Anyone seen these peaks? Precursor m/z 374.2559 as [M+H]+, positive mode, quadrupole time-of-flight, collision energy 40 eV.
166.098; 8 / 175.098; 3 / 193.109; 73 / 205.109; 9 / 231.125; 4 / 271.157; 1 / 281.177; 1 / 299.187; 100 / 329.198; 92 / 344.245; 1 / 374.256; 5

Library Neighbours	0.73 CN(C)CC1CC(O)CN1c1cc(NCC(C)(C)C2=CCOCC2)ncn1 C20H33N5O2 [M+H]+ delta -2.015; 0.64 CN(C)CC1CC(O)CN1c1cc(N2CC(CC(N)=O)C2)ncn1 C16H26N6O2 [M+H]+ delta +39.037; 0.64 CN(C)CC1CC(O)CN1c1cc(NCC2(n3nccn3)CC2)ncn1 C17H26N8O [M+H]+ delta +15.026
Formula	C20H31N5O2
Smiles	CN(C)CC1CC(O)CN1c1cc(NCC2(C3=CCOCC3)CC2)ncn1
